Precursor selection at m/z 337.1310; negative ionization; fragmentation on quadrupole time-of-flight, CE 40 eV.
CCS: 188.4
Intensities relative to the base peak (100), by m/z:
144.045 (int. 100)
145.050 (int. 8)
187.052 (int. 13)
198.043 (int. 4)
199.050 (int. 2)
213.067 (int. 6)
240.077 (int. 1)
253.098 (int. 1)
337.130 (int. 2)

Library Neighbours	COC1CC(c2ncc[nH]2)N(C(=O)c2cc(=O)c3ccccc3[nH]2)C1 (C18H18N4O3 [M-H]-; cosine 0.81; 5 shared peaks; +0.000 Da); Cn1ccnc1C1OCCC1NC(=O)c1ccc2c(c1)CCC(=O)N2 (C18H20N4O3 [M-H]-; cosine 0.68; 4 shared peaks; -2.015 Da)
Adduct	[M-H]-
Formula	C18H18N4O3
Precursor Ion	C18H17N4O3-
Fragments	213.067 C12H9N2O2-, 198.043 C11H6N2O2-, 187.052 C10H7N2O2-, 144.045 C9H6NO-
Groups	amide, benzene ring, pyridine, piperidine
Smiles	c12ccccc1cc(C(=O)N1CCC(c3nc(C)no3)CC1)[nH]c2=O
